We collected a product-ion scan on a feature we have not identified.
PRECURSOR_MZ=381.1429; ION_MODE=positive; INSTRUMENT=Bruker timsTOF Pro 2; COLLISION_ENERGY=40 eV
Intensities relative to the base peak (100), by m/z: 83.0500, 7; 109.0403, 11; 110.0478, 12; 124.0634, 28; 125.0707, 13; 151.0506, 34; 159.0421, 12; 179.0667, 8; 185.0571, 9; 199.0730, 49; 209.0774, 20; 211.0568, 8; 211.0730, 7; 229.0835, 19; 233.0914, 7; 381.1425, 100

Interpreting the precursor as [M+H]+ gives M = 381.1429 - 1.0073, i.e. 380.1356 Da.
Mass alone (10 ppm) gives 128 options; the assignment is C19H19F3N2O3, error +2.2 ppm, RDBE 10.
Annotated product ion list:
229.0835 C12H12F3O+, loss of C7H8N2O2
209.0774 C12H11F2O+, loss of C7H9FN2O2
199.0730 C11H10F3+, loss of C8H10N2O3
151.0506 C7H7N2O2+, loss of C12H13F3O
124.0634 C6H8N2O+, loss of C13H12F3O2
Portions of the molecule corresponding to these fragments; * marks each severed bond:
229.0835 *C1(c2cccc(C(F)(F)F)c2)CCOCC1
151.0506 *C(=O)Nc1ccc(OC)nc1
124.0634 *Nc1ccc(OC)nc1
Pretty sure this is c1cc(OC)ncc1NC(=O)C1(c2cccc(C(F)(F)F)c2)CCOCC1 - formula checks out as C19H19F3N2O3.
